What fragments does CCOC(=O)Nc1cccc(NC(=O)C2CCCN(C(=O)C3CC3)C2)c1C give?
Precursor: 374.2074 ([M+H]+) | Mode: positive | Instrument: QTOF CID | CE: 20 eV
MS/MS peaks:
intense: m/z 180.1026 [C10H14NO2+]; 374.2088 [C20H28N3O4+]
moderate: m/z 112.0761 [C6H10NO+]; 152.1076 [C9H14NO+]; 288.1713 [C16H22N3O2+]
faint: m/z 84.0811 [C5H10N+]; 306.1823 [C16H24N3O3+]; 356.1976 [C20H26N3O3+]
CCS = 191.6
